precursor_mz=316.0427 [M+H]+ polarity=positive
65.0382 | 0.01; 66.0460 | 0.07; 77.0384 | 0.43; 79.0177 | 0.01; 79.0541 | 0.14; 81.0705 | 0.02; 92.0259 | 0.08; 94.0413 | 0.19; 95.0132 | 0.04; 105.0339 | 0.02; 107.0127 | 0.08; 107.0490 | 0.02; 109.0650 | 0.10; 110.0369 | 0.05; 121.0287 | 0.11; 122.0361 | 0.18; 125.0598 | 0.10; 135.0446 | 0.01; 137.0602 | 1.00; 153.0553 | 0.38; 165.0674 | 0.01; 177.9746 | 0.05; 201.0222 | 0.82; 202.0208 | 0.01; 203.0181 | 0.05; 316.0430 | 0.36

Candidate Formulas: C11H13N3O4S2 (+2.1 ppm), C7H14Cl2F3N3O3 (-3.2 ppm), C10H9F4NO6 (-3.7 ppm), C10H6N9O2P (-8.8 ppm), C7H6F5N7S (+9.1 ppm); 72 CHNOPSFCl formulas within 10 ppm
Formula: C11H13N3O4S2
Name: 3,4-dimethoxy-N-(5-methyl-1,3,4-thiadiazol-2-yl)benzene-1-sulfonamide
Smiles: COc1ccc(S(=O)(=O)Nc2nnc(C)s2)cc1OC
Instrument: Bruker timsTOF Pro 2
Collision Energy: stepped 20/40/60 eV
Ccs: 170.1
